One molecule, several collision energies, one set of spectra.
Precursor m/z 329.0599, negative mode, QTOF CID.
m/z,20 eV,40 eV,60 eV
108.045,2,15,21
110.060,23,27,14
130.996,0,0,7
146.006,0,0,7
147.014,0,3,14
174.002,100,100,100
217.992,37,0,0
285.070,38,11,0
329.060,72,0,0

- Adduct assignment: [M-H]-
- Assign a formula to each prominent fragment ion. 285.070 C15H13N2O2S-, 217.992 C10H4NO3S-, 174.002 C9H4NOS-, 110.060 C6H8NO-, 108.045 C6H6NO-
- Molecular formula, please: C16H14N2O4S
- Proposed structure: N#CC1(C(=O)Nc2ccc3sc(C(=O)O)cc3c2)CCOCC1
